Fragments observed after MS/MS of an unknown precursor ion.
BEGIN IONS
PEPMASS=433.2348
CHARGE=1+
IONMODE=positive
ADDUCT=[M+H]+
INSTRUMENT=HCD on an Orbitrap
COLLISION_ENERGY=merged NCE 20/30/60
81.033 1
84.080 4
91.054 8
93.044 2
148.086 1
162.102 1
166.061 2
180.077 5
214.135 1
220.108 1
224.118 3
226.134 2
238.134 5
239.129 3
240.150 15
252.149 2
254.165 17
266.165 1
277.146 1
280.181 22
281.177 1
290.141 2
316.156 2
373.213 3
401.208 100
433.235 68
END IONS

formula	C24H28N6O2
smiles	COC(=O)c1cnc(N2CCN(c3nnc(Cc4ccccc4)c(C)c3C)CC2C)cn1
